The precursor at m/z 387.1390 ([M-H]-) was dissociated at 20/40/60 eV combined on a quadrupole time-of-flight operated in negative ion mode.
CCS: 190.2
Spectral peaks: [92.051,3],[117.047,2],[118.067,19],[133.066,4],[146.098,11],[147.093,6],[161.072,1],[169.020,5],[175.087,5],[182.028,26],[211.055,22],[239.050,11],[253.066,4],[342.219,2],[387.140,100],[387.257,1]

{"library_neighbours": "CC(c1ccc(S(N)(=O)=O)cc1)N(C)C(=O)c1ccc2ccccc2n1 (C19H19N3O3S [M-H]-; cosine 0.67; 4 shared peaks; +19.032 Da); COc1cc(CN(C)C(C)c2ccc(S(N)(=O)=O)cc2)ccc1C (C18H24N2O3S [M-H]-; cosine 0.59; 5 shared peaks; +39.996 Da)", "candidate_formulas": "C20H24N2O4S (+1.5 ppm), C13H19ClF2N10 (+3.1 ppm), C13H18F6N6O (+4.2 ppm); 125 CHNOPSFCl formulas within 10 ppm", "formula": "C20H24N2O4S", "fragments": "239.050 C10H11N2O3S-, 182.028 C8H8NO2S-, 169.020 C7H7NO2S-, 146.098 C10H12N-, 118.067 C8H8N-", "smiles": "CC(c1ccc(S(N)(=O)=O)cc1)N(C)C(=O)COc1ccc2c(c1)CCC2"}
